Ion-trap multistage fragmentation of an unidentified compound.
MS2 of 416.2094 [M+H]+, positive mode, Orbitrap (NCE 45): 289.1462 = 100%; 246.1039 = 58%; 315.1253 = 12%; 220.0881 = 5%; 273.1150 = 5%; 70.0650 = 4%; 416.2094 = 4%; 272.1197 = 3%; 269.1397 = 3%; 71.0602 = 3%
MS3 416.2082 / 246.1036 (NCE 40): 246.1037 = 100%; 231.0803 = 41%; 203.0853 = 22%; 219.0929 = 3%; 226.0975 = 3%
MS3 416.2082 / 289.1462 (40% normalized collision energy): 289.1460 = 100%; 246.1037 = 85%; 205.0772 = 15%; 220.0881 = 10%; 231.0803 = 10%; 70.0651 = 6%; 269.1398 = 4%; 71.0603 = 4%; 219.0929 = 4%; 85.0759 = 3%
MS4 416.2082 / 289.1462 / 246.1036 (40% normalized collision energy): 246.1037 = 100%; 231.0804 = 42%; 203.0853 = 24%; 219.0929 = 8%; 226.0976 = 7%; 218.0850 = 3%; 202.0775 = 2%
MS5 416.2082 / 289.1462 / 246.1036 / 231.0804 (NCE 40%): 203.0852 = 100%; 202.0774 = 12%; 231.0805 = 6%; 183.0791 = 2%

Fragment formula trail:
C21H27FN5O3+, minus C8H14N2O2 gives C13H13FN3O+
C21H27FN5O3+, minus C6H9NO2 gives C15H18FN4O+, minus C2H5N gives C13H13FN3O+, minus CH3 gives C12H10FN3O+
Formula	C21H26FN5O3
Smiles	COc1ccc(-c2ncnc(N3CCN(C(=O)NC4CCOCC4)CC3)c2F)cc1
Name	4-[5-Fluoro-6-(4-methoxyphenyl)pyrimidin-4-yl]-N-(oxan-4-yl)piperazine-1-carboxamide
